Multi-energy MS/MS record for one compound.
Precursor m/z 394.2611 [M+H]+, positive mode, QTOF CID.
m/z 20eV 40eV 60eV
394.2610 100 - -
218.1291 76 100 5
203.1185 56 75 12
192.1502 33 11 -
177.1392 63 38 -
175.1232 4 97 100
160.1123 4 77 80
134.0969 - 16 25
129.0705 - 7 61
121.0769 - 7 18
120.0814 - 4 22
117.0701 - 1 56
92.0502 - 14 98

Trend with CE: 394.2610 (C23H32N5O+) dominant early, 175.1232 (C11H15N2+) dominant late.
Q: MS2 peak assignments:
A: 218.1291 C12H16N3O+; 203.1185 C12H15N2O+; 192.1502 C11H18N3+; 177.1392 C11H17N2+; 175.1232 C11H15N2+; 160.1123 C11H14N+; 134.0969 C9H12N+; 129.0705 C10H9+
Q: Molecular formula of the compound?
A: C23H31N5O
Q: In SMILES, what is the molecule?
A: CN1CCC(NC(=O)NC2CCN(Cc3ccncc3)CC2)C1c1ccccc1
